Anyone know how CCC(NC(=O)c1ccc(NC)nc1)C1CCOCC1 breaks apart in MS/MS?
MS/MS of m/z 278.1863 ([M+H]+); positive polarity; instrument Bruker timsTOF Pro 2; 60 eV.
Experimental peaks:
Large (>30%): [80.050 [C5H6N+], 107.061 [C6H7N2+], 121.040 [C6H5N2O+]]
Medium (5-30%): [66.034 [C4H4N+], 78.034 [C5H4N+], 92.037 [C5H4N2+], 93.045 [C5H5N2+], 94.053 [C5H6N2+], 109.076 [C6H9N2+], 135.055 [C7H7N2O+], 150.067 [C7H8N3O+], 152.083 [C7H10N3O+]]
CCS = 176.9
